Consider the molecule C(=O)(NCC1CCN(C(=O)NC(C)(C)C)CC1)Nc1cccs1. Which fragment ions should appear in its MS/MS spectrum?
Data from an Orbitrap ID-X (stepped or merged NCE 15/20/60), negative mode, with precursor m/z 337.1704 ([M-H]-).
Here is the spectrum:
238.156;100 "C12H20N3O2-"|41.998;19 "CNO-"|337.170;16 "C16H25N4O2S-"|98.007;11 "C4H4NS-"|238.101;7 "C11H16N3OS-"|139.087;6 "C7H11N2O-"|109.077;2 "C6H9N2-"
